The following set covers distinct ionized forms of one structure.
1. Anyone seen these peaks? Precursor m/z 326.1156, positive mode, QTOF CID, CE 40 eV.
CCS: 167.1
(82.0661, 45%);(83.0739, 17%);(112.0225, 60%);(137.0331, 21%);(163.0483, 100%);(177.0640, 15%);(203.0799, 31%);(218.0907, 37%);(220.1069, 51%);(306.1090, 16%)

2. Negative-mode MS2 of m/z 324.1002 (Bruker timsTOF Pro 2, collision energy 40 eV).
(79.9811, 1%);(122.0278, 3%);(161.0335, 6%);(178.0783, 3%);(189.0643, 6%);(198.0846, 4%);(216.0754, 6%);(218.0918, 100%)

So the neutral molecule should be 325.1083 from 326.1156 as [M+H]+; 325.1075 from 324.1002 as [M-H]-.
1. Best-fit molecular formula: C12H18F3N3O2S
2. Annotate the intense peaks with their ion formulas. from the [M+H]+ precursor, 218.0907 C9H11F3N3+; 203.0799 C9H10F3N2+; 163.0483 C6H6F3N2+; 137.0331 C4H4F3N2+; 82.0661 C5H8N+
3. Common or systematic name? 1-(propane-1-sulfonyl)-4-[4-(trifluoromethyl)-1H-imidazol-2-yl]piperidine
4. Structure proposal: C(CC)S(=O)(=O)N1CCC(c2nc(C(F)(F)F)c[nH]2)CC1
